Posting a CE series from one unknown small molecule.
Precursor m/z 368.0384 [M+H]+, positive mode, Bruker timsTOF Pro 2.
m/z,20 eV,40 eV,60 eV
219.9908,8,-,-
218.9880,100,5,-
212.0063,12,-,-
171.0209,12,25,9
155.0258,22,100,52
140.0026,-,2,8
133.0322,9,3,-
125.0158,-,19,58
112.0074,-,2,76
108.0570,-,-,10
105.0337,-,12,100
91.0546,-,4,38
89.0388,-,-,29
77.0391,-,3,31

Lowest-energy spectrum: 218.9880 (C8H8ClO3S+) on top. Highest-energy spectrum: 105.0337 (C7H5O+) on top.
Peak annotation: 218.9880 C8H8ClO3S+, 212.0063 C5H10NO4S2+, 155.0258 C8H8ClO+, 125.0158 C7H6Cl+, 105.0337 C7H5O+, 91.0546 C7H7+, 89.0388 C7H5+, 77.0391 C6H5+
Which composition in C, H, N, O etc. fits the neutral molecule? C13H18ClNO5S2
Report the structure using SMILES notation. COc1cc(C)c(S(=O)(=O)NCC2(S(C)(=O)=O)CC2)cc1Cl
